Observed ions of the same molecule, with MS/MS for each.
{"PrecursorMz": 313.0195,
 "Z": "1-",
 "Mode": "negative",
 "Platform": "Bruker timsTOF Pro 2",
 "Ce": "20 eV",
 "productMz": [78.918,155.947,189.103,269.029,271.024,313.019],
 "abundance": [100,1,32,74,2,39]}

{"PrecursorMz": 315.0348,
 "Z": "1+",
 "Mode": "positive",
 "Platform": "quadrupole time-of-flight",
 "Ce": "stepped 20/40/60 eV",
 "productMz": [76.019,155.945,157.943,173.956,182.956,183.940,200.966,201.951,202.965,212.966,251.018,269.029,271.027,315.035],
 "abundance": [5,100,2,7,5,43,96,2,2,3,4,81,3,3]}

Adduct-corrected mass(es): 314.0268 from 313.0195 as [M-H]-, 314.0275 from 315.0348 as [M+H]+.
Q: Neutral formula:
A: C12H15BrN2O3
Q: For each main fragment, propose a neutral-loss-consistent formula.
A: from the [M-H]- precursor, 269.029 C11H14BrN2O-; 189.103 C11H13N2O-; 78.918 Br-
Q: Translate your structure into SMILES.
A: OC(=O)C(NC(=O)c1ccc(Br)cn1)C(C)CC
